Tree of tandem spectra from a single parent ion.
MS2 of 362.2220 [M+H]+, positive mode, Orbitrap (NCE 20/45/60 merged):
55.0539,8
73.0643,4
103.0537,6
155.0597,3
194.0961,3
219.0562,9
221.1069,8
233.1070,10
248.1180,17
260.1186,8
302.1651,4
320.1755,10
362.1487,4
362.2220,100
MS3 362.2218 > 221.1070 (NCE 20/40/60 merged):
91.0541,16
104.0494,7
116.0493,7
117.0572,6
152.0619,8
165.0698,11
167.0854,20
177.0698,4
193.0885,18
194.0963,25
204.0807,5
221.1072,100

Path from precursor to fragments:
C23H28N3O+ -(C8H15NO)-> C15H13N2+
Question: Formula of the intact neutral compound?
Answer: C23H27N3O
Question: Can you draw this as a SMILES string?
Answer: CC(C)N(CCCCO)c1cnc(-c2ccccc2)c(-c2ccccc2)n1
